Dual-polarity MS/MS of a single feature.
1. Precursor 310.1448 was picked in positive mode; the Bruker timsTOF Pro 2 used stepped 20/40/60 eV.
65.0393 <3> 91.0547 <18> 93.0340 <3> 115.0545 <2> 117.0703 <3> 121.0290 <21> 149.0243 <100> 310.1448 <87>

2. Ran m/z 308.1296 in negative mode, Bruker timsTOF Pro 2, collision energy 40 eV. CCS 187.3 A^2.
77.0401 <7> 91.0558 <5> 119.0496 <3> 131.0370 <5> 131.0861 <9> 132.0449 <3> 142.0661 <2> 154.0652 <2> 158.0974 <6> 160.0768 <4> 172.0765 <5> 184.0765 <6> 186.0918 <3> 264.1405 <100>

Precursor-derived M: 309.1375 from 310.1448 as [M+H]+; 309.1369 from 308.1296 as [M-H]-.
Proposed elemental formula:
C19H19NO3
Which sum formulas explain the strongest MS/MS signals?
from the [M-H]- precursor, 264.1405 C18H18NO-; 184.0765 C12H10NO-; 158.0974 C11H12N-; 131.0861 C10H11-; 77.0401 C6H5-
What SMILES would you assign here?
O=C(O)c1ccc(C(=O)N2CCCC(c3ccccc3)C2)cc1
